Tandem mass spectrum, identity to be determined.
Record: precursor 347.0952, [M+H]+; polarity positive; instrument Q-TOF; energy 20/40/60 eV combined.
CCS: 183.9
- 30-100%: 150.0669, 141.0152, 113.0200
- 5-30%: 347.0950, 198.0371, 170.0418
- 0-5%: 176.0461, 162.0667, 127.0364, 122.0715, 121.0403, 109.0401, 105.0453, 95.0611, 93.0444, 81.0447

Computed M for [M+H]+: 347.0952 - 1.0073 = 346.0879
Accurate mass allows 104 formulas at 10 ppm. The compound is C16H12F2N4O3 (+0.5 ppm, 12 rings plus double bonds).
Consistent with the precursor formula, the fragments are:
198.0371 C9H6F2NO2+, loss of C7H7N3O
170.0418 C8H6F2NO+, loss of C8H7N3O2
162.0667 C8H8N3O+, loss of C8H5F2NO2
141.0152 C7H3F2O+, loss of C9H10N4O2
113.0200 C6H3F2+, loss of C10H10N4O3
Product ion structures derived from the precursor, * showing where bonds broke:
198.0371 *C(=O)CNC(=O)c1cc(F)cc(F)c1
170.0418 *CNC(=O)c1cc(F)cc(F)c1
141.0152 *C(=O)c1cc(F)cc(F)c1
113.0200 *c1cc(F)cc(F)c1
The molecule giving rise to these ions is c1c(NC(=O)CNC(=O)c2cc(F)cc(F)c2)cnc2onc(C)c12 (C16H12F2N4O3).
